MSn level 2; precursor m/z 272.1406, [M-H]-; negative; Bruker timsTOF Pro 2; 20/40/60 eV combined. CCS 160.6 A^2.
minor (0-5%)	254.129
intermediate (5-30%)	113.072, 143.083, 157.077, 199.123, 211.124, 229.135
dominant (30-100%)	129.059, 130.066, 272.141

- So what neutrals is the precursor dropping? CHNO (isocyanic acid) to 229.135
- Composition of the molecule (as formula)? C15H19N3O2
- Can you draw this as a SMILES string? CC1OCCN(Cc2cccc3cc[nH]c23)C1C(N)=O
